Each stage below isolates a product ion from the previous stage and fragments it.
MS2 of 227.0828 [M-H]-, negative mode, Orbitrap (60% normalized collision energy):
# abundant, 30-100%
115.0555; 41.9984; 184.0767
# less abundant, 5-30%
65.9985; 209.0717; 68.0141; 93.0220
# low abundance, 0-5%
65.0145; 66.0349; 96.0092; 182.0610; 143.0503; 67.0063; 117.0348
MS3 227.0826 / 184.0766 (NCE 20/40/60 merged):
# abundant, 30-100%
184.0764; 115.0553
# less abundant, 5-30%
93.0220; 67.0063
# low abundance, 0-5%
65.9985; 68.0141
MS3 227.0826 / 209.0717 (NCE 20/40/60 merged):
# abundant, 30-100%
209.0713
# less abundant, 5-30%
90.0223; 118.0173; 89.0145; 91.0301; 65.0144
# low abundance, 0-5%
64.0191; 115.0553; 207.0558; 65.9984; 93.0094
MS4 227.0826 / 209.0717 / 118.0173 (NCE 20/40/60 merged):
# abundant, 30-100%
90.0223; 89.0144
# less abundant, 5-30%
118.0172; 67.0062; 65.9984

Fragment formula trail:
C13H11N2O2-, minus CHNO gives C12H10NO-
C13H11N2O2-, minus H2O gives C13H9N2O-, minus C7H7 gives C6H2N2O-
Question: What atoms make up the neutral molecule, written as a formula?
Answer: C13H12N2O2
Question: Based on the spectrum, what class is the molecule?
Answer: Pyridines and derivatives / Pyridinecarboxylic acids and derivatives
Question: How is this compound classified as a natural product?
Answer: Alkaloids; Nicotinic acid alkaloids
Question: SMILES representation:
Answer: NC(=O)c1c[nH]c(Cc2ccccc2)cc1=O
Question: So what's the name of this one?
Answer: Aspernigrin A
